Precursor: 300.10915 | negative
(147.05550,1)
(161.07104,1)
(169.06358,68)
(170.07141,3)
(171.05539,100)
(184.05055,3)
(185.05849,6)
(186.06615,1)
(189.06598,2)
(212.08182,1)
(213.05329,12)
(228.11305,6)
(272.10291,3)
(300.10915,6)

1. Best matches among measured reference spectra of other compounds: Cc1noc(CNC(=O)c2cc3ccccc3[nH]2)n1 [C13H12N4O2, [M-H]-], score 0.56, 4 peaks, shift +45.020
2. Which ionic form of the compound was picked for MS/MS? [M-H]-
3. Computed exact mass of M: 301.1175
4. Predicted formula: C14H15N5O3
5. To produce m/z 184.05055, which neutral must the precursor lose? C4H8N2O2
6. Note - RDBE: 10
7. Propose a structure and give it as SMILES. COCCNC(=O)c1nnn2c1c(=O)[nH]c1cc(C)ccc12
8. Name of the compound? N-(2-METHOXYETHYL)-7-METHYL-4-OXO-4H,5H-[1,2,3]TRIAZOLO[1,5-A]QUINOXALINE-3-CARBOXAMIDE
9. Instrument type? Orbitrap ID-X
10. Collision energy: NCE 30%
